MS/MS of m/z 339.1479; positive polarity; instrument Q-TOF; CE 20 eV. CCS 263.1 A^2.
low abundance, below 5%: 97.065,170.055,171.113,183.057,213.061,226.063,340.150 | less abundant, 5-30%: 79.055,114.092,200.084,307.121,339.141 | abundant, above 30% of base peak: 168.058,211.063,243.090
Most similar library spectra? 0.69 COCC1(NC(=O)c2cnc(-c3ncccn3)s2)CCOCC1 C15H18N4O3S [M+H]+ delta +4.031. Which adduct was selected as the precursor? [M+H]+. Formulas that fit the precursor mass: C9H21F3N4O6 (-2.1 ppm), C17H23ClN2O3 (+2.7 ppm), C12H21ClF2N6O (-8.0 ppm); 54 CHNOPSFCl formulas within 10 ppm. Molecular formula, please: C17H23ClN2O3. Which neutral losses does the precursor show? CH4O (methanol) to 307.121. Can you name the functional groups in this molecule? alcohol; methoxy; urea; benzene ring; aryl chloride. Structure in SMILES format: C(C)(NC(=O)NC1C=CC(CO)C1)C(OC)c1ccccc1Cl.
